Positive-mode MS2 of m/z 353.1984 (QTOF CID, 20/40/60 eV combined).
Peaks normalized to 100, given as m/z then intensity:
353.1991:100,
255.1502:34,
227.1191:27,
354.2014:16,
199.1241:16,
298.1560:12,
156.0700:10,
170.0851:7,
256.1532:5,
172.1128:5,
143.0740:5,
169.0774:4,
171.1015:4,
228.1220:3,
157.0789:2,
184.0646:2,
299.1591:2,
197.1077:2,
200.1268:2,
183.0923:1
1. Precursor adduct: [M+H]+
2. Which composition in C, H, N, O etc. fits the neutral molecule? C20H24N4O2
3. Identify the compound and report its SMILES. CCCc1ccc2nccc(N3CCOC(c4nnc(CC)o4)C3)c2c1
4. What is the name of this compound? 4-[2-(5-ethyl-1,3,4-oxadiazol-2-yl)morpholin-4-yl]-6-propylquinoline
